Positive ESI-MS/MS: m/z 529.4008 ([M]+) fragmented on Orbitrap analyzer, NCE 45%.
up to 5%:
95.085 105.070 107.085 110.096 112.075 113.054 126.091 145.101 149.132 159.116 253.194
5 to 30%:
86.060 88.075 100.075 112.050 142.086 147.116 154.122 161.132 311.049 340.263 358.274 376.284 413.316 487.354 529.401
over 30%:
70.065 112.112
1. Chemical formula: C32H53N2O4+
2. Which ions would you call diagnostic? 100.075 = methylene-morpholinium; 70.065 = pyrrolinium (proline/pyrrolidine immonium)
3. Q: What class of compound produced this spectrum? Steroids and steroid derivatives / Steroid esters
4. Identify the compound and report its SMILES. C=CC[N+]1(C2CC3C4CCC5CC(O)C(N6CCOCC6)CC5(C)C4CCC3(C)C2OC(C)=O)CCCC1
5. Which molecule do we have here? Rocuronium
